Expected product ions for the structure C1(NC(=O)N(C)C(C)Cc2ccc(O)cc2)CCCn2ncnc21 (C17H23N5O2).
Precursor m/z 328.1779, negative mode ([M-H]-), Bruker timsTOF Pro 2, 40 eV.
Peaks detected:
m/z|Relative intensity|Ion
68.0254|5|C2H2N3-
73.0419|2|C2H5N2O-
95.0366|4|C3H3N4-
106.0426|41|C5H4N3-
133.0653|11|C9H9O-
137.0824|7|C6H9N4-
164.1078|100|C10H14NO-
194.1039|3|C8H12N5O-
Ion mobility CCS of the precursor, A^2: 177.2
